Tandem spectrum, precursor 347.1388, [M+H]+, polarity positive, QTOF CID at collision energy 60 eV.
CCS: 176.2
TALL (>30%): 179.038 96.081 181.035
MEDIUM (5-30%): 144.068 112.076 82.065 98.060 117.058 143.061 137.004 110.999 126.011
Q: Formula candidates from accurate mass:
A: C16H19ClN6O (+1.8 ppm), C10H20F2N4O7 (+4.4 ppm), C17H14N8O (+7.1 ppm), C16H24F2N2S2 (-9.7 ppm); 79 CHNOPSFCl formulas within 10 ppm
Q: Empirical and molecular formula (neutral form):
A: C16H19ClN6O
Q: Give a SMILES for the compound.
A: c1cnnn1CC1(O)CCN(Cc2nc3ccc(Cl)cc3n2C)C1
Q: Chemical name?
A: 1-[(6-chloro-1-methyl-1H-1,3-benzodiazol-2-yl)methyl]-3-[(1H-1,2,3-triazol-1-yl)methyl]pyrrolidin-3-ol
